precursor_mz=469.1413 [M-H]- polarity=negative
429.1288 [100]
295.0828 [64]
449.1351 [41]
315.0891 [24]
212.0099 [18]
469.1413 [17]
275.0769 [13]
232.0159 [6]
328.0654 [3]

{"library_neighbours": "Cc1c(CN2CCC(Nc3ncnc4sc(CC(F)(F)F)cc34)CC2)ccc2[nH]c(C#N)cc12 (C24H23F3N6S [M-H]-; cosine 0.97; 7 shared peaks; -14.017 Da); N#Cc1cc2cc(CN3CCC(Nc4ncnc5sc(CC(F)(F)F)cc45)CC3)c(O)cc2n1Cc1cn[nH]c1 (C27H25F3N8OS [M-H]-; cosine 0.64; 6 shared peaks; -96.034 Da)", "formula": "C23H21F3N6S", "fragments": "449.1351 C23H19F2N6S-; 429.1288 C23H18FN6S-; 315.0891 C13H14F3N4S-; 295.0828 C13H13F2N4S-; 275.0769 C13H12FN4S-; 232.0159 C8H5F3N3S-; 212.0099 C8H4F2N3S-", "smiles": "N#Cc1cc2cc(CN3CCC(Nc4ncnc5sc(CC(F)(F)F)cc45)CC3)ccc2[nH]1", "instrument": "Orbitrap ID-X", "collision_energy": "merged NCE 15/20/60"}
